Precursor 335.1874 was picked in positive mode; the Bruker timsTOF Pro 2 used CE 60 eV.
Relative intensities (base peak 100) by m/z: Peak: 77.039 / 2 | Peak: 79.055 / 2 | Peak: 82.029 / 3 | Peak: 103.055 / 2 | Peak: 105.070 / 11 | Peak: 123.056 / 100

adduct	[M+H]+
formula	C20H22N4O
precursor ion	C20H23N4O+
fragments	123.056 C6H7N2O+; 105.070 C8H9+
diagnostic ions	77.039 = phenyl
smiles	Cc1cccc(CN(Cc2ccccn2)C(=O)c2cnn(C)c2C)c1
name	1,5-dimethyl-N-[(3-methylphenyl)methyl]-N-[(pyridin-2-yl)methyl]-1H-pyrazole-4-carboxamide
